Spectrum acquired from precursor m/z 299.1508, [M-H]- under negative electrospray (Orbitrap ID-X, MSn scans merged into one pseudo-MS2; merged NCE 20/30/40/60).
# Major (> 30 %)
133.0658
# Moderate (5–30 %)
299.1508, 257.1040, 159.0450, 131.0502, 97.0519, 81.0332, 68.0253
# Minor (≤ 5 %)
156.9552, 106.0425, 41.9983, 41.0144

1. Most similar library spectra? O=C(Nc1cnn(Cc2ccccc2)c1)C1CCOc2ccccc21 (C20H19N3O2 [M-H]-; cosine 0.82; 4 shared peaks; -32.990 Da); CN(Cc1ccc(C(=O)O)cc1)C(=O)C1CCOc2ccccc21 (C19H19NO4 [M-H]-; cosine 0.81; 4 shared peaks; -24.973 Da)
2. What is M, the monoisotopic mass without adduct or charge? 300.1586
3. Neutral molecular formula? C16H20N4O2
4. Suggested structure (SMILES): CC(C)n1cnnc1CNC(=O)C1CCOc2ccccc21
5. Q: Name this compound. N-{[4-(propan-2-yl)-4H-1,2,4-triazol-3-yl]methyl}-3,4-dihydro-2H-1-benzopyran-4-carboxamide
